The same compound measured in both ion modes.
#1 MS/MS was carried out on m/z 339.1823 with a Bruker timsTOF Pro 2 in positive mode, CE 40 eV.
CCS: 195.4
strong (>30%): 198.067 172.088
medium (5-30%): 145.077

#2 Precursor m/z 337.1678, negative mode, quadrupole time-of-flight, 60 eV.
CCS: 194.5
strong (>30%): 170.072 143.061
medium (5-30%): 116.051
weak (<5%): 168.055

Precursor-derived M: 338.1750 from 339.1823 as [M+H]+, 338.1751 from 337.1678 as [M-H]-.
{"formula": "C19H22N4O2", "fragments": "from the [M+H]+ precursor, 198.067 C11H8N3O+; 172.088 C10H10N3+; 145.077 C9H9N2+", "smiles": "O=C(Nc1cnc(-c2ccccc2)nc1)NC1CCOC(C2CC2)C1", "name": "3-(2-cyclopropyloxan-4-yl)-1-(2-phenylpyrimidin-5-yl)urea"}
